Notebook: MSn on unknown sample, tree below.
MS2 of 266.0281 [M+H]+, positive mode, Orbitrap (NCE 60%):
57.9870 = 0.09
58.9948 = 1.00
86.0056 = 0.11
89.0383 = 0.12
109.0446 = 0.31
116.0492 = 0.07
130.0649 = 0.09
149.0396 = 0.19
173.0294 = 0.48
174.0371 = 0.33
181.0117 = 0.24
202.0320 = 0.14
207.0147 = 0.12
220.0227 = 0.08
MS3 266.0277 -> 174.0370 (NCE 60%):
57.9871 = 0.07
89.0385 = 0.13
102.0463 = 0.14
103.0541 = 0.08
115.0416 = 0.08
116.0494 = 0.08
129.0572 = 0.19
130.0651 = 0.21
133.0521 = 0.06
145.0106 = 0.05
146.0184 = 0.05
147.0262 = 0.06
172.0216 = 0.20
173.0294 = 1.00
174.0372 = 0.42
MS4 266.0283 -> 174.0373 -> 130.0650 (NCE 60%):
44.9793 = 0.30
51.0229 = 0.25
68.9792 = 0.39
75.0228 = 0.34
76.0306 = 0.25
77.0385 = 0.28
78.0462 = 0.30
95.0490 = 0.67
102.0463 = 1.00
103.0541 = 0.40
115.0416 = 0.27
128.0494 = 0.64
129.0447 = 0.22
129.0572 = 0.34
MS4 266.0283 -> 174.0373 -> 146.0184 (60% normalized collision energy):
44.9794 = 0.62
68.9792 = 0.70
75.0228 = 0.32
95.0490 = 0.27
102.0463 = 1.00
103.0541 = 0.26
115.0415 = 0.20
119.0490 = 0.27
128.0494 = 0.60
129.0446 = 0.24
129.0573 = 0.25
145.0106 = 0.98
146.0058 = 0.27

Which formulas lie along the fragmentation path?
C12H9FNO3S+ -(C2HFO3)-> C10H8NS+ -(CS)-> C9H8N+
C12H9FNO3S+ -(C2HFO3)-> C10H8NS+ -(CH2N)-> C9H6S+
FORMULA: C12H8FNO3S
SMILES: O=C(O)c1cnc(C=Cc2ccc(O)c(F)c2)s1
